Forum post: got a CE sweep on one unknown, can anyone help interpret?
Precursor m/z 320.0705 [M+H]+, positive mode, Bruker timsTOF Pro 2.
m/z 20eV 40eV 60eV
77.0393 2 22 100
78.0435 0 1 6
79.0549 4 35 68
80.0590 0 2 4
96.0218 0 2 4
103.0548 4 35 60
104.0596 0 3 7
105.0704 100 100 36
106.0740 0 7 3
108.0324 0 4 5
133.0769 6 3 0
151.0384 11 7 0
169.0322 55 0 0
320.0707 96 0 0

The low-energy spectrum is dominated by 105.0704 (C8H9+), the high-energy spectrum by 77.0393 (C6H5+).
Fragment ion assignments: 169.0322 C8H9O2S+, 105.0704 C8H9+, 103.0548 C8H7+, 79.0549 C6H7+, 77.0393 C6H5+. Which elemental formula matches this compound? C14H13N3O4S. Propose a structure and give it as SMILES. CCc1cccc(S(=O)(=O)Nc2nnc(-c3ccco3)o2)c1.
